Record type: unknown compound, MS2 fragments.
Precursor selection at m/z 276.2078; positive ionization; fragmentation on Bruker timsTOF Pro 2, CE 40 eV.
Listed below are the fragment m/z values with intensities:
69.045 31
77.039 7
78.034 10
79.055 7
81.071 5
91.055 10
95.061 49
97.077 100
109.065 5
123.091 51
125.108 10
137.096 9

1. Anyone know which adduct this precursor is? [M+H]+
2. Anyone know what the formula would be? C16H25N3O
3. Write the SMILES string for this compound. n1(CC)cc(C(C)NC2C3CCOC3C23CCC3)cn1
4. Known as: N-[1-(1-ethyl-1H-pyrazol-4-yl)ethyl]-4-oxaspiro[bicyclo[3.2.0]heptane-6,1'-cyclobutan]-7-amine
